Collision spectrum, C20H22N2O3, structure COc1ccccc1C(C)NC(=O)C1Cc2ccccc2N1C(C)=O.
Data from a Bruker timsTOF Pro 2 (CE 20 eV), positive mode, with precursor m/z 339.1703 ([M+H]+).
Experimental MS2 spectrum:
ProductMz;rel. int.;label
118.0658;2;C8H8N+
135.0811;100;C9H11O+
155.1194;9;
160.0767;9;C10H10NO+
188.0715;14;C11H10NO2+
205.0973;2;C11H13N2O2+
CCS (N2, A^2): 177.5
